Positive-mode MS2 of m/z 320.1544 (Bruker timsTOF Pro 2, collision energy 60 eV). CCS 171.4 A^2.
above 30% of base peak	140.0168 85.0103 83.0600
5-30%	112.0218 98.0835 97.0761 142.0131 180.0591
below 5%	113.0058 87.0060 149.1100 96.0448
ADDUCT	[M+H]+
FORMULA	C15H21N5OS
GROUPS	amide, tertiary amine, piperazine, imidazole, thiazole
SMILES	CCc1ncsc1C(=O)N1CCN(C)C(c2nccn2C)C1
